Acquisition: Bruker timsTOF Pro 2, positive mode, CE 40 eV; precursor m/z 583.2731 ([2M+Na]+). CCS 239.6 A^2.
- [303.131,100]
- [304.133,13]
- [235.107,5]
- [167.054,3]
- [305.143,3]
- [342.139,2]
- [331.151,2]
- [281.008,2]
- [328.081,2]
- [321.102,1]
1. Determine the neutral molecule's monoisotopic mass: 280.1423
2. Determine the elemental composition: C14H20N2O4
3. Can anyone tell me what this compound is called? ethyl 1-{[(5-methyl-1,2-oxazol-3-yl)methyl]carbamoyl}cyclopentane-1-carboxylate
4. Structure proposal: CCOC(=O)C1(C(=O)NCc2cc(C)on2)CCCC1
